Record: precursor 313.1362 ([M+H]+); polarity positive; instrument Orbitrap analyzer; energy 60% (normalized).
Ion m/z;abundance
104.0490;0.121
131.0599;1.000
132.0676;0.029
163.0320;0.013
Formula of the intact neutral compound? C18H20N2OS. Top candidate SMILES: Cc1cccc(OCCCSCc2nc3ccccc3[nH]2)c1.
